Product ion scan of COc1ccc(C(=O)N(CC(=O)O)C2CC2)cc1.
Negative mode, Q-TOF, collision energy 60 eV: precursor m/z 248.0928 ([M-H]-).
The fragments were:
- LARGE, > 30 %: 92.027 [C6H4O-]
- MEDIUM, 5–30 %: 93.035 [C6H5O-]	119.050 [C8H7O-]	120.023 [C7H4O2-]	121.028 [C7H5O2-]	131.037	146.023 [C8H4NO2-]
- SMALL, ≤ 5 %: 105.036 [C7H5O-]	118.030 [C7H4NO-]	144.045 [C9H6NO-]	147.045 [C9H7O2-]	160.039 [C9H6NO2-]
